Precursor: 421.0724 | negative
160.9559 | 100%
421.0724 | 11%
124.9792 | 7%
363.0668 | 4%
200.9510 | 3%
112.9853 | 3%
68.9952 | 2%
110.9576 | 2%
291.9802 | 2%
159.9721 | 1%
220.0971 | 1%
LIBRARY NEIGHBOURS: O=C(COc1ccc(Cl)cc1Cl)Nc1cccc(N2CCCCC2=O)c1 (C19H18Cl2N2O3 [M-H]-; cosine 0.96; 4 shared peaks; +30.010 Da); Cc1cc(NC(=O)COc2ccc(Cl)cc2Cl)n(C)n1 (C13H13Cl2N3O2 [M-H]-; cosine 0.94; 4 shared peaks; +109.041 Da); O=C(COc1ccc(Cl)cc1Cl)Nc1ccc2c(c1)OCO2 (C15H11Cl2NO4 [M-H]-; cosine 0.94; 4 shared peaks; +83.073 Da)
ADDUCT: [M-H]-
FORMULA: C20H20Cl2N2O4
FRAGMENTS: 363.0668 C18H17Cl2N2O2-; 200.9510 C8H3Cl2O2-; 160.9559 C6H3Cl2O-; 124.9792 C6H2ClO-
GROUPS: amide; lactam; benzene ring; aryl chloride
SMILES: CN1C(=O)C(C)(C)COc2cc(NC(=O)COc3ccc(Cl)cc3Cl)ccc21
INSTRUMENT: Orbitrap ID-X
COLLISION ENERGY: merged NCE 20/30/60
